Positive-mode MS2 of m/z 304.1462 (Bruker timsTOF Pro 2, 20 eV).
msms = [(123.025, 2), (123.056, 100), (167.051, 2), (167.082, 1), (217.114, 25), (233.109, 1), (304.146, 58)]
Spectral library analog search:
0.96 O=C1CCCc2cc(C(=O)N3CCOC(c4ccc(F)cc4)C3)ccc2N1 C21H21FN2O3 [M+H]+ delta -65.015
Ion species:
[M+H]+
What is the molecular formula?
C16H18FN3O2
Which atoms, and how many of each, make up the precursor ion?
C16H19FN3O2+
Substructures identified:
amide, benzene ring, morpholine, pyrazole, aryl fluoride
Identify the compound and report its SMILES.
Cc1c(C(=O)N2CCOC(c3ccc(F)cc3)C2)cnn1C
